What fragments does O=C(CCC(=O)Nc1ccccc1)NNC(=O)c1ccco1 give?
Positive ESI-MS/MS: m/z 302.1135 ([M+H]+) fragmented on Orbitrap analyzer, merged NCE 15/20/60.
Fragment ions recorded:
55.018:11 92.049:9 94.065:9 95.012:48 95.049:4 120.044:26 120.081:5 148.075:16 176.070:100 209.056:30
